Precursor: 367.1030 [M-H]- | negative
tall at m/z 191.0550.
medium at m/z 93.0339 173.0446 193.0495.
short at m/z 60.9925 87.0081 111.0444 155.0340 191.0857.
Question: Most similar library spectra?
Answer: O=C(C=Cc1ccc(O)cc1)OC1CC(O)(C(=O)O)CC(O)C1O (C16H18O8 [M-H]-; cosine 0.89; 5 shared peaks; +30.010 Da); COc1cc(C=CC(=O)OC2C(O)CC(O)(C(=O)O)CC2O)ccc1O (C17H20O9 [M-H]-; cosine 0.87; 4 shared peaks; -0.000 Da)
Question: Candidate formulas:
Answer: C17H20O9 (-1.2 ppm), C14H20N6O2S2 (+3.7 ppm), C14H21FO10 (-4.3 ppm); 62 CHNOPSFCl formulas within 5 ppm
Question: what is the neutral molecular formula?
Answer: C17H20O9
Question: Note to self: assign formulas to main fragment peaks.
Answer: 193.0495 C10H9O4-, 191.0550 C7H11O6-, 173.0446 C7H9O5-, 111.0444 C6H7O2-, 93.0339 C6H5O-
Question: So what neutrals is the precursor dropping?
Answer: C10H8O3 (a feruloyl unit) to 191.0550
Question: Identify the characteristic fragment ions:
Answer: 191.0550 = quinate
Question: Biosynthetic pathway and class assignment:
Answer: Shikimates and Phenylpropanoids > Phenylpropanoids (C6-C3) > Cinnamic acids and derivatives
Question: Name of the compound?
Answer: 3-Feruloylquinic acid
Question: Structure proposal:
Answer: COc1cc(C=CC(=O)OC2CC(O)(C(=O)O)CC(O)C2O)ccc1O
Question: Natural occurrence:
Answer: Coffea canephora, Artemisia annua, Prunus cerasus, Prunus avium and others
Question: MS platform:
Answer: Orbitrap ID-X
Question: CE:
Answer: 30% (normalized)
